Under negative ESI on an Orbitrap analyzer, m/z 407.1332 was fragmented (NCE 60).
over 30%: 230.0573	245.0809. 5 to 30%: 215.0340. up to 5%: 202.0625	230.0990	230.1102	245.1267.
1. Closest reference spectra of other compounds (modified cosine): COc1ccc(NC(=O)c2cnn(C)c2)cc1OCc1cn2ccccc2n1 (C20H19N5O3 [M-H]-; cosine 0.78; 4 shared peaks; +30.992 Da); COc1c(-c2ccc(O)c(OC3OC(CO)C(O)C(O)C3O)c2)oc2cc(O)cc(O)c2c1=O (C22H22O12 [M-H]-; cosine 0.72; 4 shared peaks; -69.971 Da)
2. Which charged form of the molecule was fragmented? [M-H]-
3. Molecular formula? C20H24O9
4. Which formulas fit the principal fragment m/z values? 245.0809 C14H13O4-; 230.0573 C13H10O4-
5. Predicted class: Organic oxygen compounds > Organooxygen compounds
6. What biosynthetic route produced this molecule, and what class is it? Polyketides > Naphthalenes
7. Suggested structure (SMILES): COc1cc(OC2OC(CO)C(O)C(O)C2O)c2c(O)c(C(C)=O)c(C)cc2c1
8. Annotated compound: Torachrysone 8-O-Glucoside
9. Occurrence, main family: Polygonaceae
